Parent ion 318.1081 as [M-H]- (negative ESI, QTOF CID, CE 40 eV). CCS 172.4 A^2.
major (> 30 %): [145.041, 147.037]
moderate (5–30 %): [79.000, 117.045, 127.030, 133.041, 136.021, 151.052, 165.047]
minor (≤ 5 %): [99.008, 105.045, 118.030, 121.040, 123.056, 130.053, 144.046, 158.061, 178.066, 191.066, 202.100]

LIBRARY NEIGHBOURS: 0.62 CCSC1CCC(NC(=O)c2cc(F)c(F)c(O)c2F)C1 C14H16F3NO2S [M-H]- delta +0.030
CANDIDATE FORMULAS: C14H20F2NO3P (+1.5 ppm), C12H21ClF3NO3 (-2.6 ppm), C13H16F3N3O3 (+3.1 ppm), C21H18ClN (+8.1 ppm); 48 CHNOPSFCl formulas within 10 ppm
FORMULA: C13H16F3N3O3
FRAGMENTS: 165.047 C8H6FN2O-, 145.041 C8H5N2O-, 79.000 C2HF2O-
GROUPS: amide, alcohol, secondary amine, pyridine, pyrrolidine, trifluoromethyl
SMILES: O=C(NCc1cccnc1OCC(F)(F)F)C1CC(O)CN1
